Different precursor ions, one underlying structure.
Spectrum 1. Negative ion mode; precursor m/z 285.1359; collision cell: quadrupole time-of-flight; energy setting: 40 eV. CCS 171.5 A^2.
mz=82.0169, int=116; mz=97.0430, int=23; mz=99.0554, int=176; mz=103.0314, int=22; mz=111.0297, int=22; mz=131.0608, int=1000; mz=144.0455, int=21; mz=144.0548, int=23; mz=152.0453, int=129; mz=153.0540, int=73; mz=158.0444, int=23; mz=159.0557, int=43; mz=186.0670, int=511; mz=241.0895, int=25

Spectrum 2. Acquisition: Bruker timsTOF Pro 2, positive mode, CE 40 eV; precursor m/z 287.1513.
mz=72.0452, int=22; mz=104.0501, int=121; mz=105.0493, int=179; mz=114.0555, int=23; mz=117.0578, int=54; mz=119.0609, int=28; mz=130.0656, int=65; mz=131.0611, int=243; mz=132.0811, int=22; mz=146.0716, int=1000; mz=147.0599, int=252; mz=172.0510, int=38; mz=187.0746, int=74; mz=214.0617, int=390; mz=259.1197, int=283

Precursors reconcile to 286.1432 from 285.1359 as [M-H]-; 286.1440 from 287.1513 as [M+H]+.
Chemical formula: C15H18N4O2. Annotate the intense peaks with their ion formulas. from the [M-H]- precursor, 186.0670 C10H8N3O-, 153.0540 C6H7N3O2-, 152.0453 C6H6N3O2-, 131.0608 C8H7N2-, 82.0169 C3H2N2O-. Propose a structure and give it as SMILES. CCNC(=O)Cc1nc(C2(c3ccncc3)CCC2)no1.
